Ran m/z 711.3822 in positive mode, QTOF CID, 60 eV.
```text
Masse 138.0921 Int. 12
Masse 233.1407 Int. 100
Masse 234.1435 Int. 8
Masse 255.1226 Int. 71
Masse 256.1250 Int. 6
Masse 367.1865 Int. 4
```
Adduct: [2M+Na]+
Formula: C17H24N6O2
Precursor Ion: C34H48N12NaO4+
Fragments: 255.1226 C12H16N4NaO+; 233.1407 C12H17N4O+; 138.0921 C8H12NO+
Smiles: CCCc1noc(C(C)N2CCC(C(=O)Nc3ncccn3)CC2)n1
Name: 1-[1-(3-propyl-1,2,4-oxadiazol-5-yl)ethyl]-N-(pyrimidin-2-yl)piperidine-4-carboxamide
